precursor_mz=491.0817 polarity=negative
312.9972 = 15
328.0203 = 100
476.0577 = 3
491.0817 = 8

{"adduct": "[M-H]-", "formula": "C22H20O13", "precursor_ion": "C22H19O13-", "fragments": "476.0577 C21H16O13-, 328.0203 C16H8O8-, 312.9972 C15H5O8-", "groups": "phenol; alcohol; methoxy; glycoside; benzene ring", "name": "3,3'-Di-O-Methylellagic Acid 4'-Glucoside", "smiles": "COc1c(O)cc2c(=O)oc3c(OC)c(OC4OC(CO)C(O)C(O)C4O)cc4c(=O)oc1c2c34", "instrument": "Orbitrap ID-X", "collision_energy": "30% (normalized)"}
